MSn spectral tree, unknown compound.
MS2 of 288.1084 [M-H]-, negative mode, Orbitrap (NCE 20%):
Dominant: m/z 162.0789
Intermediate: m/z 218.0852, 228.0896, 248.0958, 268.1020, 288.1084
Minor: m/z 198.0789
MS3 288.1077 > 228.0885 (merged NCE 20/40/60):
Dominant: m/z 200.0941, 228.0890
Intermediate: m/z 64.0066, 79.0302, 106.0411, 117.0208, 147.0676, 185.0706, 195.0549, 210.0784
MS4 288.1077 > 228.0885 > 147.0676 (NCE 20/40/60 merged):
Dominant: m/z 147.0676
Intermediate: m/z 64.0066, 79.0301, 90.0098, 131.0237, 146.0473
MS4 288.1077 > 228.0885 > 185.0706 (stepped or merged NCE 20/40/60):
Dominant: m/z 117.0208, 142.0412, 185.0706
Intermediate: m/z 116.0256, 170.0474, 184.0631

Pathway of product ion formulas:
C11H13F3N5O- -(F3H3)-> C11H10N5O- -(C4H3NO)-> C7H7N4-
C11H13F3N5O- -(F3H3)-> C11H10N5O- -(C2H3O)-> C9H7N5-
1. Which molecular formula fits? C11H14F3N5O
2. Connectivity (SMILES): Cc1nc(NC(CO)CC(F)(F)F)c2cnn(C)c2n1
